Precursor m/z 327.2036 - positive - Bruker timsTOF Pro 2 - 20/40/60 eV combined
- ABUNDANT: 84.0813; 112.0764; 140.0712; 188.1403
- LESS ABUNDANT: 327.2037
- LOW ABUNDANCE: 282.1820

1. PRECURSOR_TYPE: [M+H]+
2. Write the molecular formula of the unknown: C15H26N4O4
3. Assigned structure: CN(CC(N)=O)CC1CN(C(=O)CN2CCCCC2=O)CCO1
